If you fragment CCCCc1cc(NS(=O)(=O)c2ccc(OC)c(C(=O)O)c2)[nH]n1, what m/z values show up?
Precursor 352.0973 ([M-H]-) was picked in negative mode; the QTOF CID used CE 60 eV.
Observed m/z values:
138.1045,100 [C7H12N3-] | 121.0303,39 [C7H5O2-] | 108.0223,10 | 107.0506,29 [C7H7O-] |
105.0355,16 [C7H5O-] | 92.0273,19 | 76.0317,11 [C6H4-] | 63.9624,10 [O2S-]
